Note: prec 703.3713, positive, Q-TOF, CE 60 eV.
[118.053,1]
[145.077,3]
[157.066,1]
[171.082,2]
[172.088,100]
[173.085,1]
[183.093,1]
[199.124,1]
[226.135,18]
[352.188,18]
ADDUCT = [2M+H]+
NEUTRAL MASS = 351.1808
FORMULA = C18H21N7O
FRAGMENTS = 352.188 C18H22N7O+; 226.135 C14H16N3+; 172.088 C10H10N3+
SMILES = Cn1cnc(C(=O)N2Cc3cnn(-c4ccccn4)c3CC(C)(C)C2)n1
